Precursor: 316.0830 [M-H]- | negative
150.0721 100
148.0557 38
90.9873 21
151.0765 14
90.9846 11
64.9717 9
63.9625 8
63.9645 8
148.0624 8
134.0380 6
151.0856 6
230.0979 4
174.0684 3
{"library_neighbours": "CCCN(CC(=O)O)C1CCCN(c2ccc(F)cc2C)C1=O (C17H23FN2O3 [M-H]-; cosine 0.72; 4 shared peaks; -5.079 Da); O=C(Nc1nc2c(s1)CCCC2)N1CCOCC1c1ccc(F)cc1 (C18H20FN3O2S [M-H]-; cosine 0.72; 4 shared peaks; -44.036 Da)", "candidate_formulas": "C14H17F2NO3S (+1.8 ppm), C17H11N5O2 (-3.1 ppm), C8H18F2N5O2PS (+5.0 ppm), C9H12FN7O5 (+5.9 ppm); 57 CHNOPSFCl formulas within 10 ppm", "formula": "C14H17F2NO3S", "smiles": "CC(CNC(=O)C1CCS(=O)(=O)C1)c1ccc(F)cc1F", "instrument": "Bruker timsTOF Pro 2", "collision_energy": "40 eV", "ccs": "170.7"}
